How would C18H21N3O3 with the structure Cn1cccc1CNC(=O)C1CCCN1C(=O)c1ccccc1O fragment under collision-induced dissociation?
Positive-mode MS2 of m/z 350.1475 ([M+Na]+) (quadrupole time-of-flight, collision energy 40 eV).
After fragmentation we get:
up to 5%: 98.0600 [C5H8NO+] / 131.0611 [C8H7N2+] / 201.1043 / 216.1131 [C12H14N3O+] | 5 to 30%: 112.0753 [C6H10NO+] / 116.0501 [C8H6N+] | over 30%: 270.1240 [C15H16N3O2+]
